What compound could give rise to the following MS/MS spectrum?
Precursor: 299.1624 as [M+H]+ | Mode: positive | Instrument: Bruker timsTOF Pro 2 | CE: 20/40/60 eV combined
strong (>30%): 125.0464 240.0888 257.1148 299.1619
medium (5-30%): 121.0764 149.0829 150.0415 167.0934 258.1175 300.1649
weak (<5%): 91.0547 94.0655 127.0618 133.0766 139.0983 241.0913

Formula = C15H18N6O
Smiles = Cc1ccc(-c2noc(-c3c(NC(C)C)n[nH]c3N)n2)cc1
